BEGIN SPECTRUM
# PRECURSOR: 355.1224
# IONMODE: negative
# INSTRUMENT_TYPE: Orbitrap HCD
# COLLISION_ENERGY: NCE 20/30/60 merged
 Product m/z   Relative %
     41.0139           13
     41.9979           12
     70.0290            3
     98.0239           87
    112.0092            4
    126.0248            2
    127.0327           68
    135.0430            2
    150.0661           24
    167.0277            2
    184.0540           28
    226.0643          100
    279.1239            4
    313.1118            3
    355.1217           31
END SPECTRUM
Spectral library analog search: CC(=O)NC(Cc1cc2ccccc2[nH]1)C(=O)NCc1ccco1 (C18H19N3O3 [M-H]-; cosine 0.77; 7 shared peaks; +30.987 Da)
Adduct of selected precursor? [M-H]-
Which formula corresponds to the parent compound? C18H20N4O2S
Fragment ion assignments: 226.0643 C9H12N3O2S-, 184.0540 C7H10N3OS-, 127.0327 C5H7N2S-, 98.0239 C4H4NO2-, 41.9979 CNO-
What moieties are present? amide; benzene ring; indole; thiazole
Give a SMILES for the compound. CC(=O)NC(Cc1c[nH]c2ccccc12)C(=O)Nc1nc(C)c(C)s1
